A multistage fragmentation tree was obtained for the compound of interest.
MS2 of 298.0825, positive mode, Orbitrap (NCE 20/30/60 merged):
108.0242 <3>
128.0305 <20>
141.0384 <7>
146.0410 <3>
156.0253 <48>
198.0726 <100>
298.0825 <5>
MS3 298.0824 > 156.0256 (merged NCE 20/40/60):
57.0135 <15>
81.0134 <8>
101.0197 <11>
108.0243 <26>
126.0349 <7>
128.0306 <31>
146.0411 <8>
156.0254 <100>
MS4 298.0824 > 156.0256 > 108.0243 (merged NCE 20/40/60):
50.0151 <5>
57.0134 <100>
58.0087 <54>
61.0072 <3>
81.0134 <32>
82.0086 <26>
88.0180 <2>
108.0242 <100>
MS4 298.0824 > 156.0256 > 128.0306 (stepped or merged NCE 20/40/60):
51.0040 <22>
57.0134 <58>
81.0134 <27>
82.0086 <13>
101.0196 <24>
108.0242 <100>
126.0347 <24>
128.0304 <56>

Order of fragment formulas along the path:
C13H14F2N3OS+ -(C6H10N2S)-> C7H4F2NO+ -(CHFO)-> C6H3FN+
C13H14F2N3OS+ -(C6H10N2S)-> C7H4F2NO+ -(CO)-> C6H4F2N+
- Precursor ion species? [M+H]+
- Predicted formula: C13H13F2N3OS
- Give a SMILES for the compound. CCCNc1c(F)cc(C(=O)Nc2nccs2)cc1F
